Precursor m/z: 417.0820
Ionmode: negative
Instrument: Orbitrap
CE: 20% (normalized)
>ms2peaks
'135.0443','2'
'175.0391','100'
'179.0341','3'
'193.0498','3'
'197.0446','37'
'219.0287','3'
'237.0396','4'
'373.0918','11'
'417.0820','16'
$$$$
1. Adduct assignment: [M-H]-
2. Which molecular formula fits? C20H18O10
3. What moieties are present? carboxylic acid, ester, phenol, benzene ring
4. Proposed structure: O=C(O)Cc1c(C=CC(=O)OC(Cc2ccc(O)c(O)c2)C(=O)O)ccc(O)c1O
5. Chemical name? Salvianolic acid D
